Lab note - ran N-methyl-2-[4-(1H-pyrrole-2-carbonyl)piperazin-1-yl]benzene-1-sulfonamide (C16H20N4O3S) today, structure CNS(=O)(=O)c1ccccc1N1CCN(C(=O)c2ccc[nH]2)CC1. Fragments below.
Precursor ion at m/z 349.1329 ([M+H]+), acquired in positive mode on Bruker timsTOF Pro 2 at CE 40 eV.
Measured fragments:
94.0295 999 C5H4NO+
136.0224 261 C7H6NS+
148.0226 241 C8H6NS+
150.0382 284 C8H8NS+
178.0330 556 C9H8NOS+
189.0489 178 C10H9N2S+
190.0561 296 C10H10N2S+
225.0699 343 C10H13N2O2S+
